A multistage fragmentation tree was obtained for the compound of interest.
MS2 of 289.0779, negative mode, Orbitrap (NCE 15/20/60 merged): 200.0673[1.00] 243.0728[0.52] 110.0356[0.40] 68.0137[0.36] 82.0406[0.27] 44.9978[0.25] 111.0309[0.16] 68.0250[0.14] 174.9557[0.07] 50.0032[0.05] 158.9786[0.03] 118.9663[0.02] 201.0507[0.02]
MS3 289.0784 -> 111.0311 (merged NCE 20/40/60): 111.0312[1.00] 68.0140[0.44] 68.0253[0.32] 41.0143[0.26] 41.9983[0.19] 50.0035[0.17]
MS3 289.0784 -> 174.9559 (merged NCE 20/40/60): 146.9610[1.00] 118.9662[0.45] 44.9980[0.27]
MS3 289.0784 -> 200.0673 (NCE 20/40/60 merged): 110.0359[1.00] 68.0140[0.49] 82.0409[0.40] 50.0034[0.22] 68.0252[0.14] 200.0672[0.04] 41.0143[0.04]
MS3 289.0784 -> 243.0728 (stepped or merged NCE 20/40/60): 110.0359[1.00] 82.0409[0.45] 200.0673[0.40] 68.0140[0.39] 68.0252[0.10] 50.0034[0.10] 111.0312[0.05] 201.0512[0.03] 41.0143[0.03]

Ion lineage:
C9H13N4O7- -(C6H10O6)-> C3H3N4O-
C9H13N4O7- -(C2H3NO3)-> C7H10N3O4-
C9H13N4O7- -(CH2O2)-> C8H11N4O5-
{"adduct": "[M+HCOO]-", "formula": "C8H12N4O5", "class": "Organic oxygen compounds > Organooxygen compounds > Carbohydrates and carbohydrate conjugates", "np_class": "Carbohydrates; Nucleosides; Purine nucleos(t)ides", "name": "5-azacytidine", "smiles": "Nc1ncn(C2OC(CO)C(O)C2O)c(=O)n1", "reported_from": "Streptomyces sparsogenes"}
